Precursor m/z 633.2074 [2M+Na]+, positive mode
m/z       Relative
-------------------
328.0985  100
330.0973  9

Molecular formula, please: C16H19NO3S
Q: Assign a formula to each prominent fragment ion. 328.0985 C16H19NNaO3S+
Instrument: Bruker timsTOF Pro 2
Which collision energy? 40 eV
CCS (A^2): 237.5
